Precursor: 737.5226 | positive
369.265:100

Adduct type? [2M+H]+. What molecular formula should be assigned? C22H32N4O. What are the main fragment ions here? 369.265 C22H33N4O+. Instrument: Bruker timsTOF Pro 2. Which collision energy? 20 eV. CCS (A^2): 290.9.
